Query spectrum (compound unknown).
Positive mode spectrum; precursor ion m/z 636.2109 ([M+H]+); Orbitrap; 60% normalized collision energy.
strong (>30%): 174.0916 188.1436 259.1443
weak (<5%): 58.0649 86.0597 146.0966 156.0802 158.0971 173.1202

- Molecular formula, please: C29H32F3N5O6S
- Functional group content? lactam; imide; sulfonamide; urea; benzene ring; piperidine; trifluoromethyl
- SMILES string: Cc1cc(N2C(=O)NC(=O)C2(C)C)cc(C)c1CCS(=O)(=O)N1CCC2(CC1)N=C(c1ccc(OC(F)(F)F)cc1)NC2=O
